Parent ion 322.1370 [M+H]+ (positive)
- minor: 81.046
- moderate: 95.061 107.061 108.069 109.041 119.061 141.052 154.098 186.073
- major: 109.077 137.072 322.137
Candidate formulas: C16H17F2N3O2 (+2.6 ppm), C13H21ClF5N (+4.5 ppm), C11H20FN5O3S (+8.2 ppm); 42 CHNOPSFCl formulas within 10 ppm. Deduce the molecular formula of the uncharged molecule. C16H17F2N3O2. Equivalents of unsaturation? 9. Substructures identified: amide, benzene ring, imidazole, aryl fluoride. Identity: 3-(2,3-difluorophenyl)-N-[3-(1H-imidazol-2-yl)oxolan-3-yl]propanamide. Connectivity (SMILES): O=C(CCc1cccc(F)c1F)NC1(c2ncc[nH]2)CCOC1. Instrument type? Bruker timsTOF Pro 2. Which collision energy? 20/40/60 eV combined. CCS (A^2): 164.1.
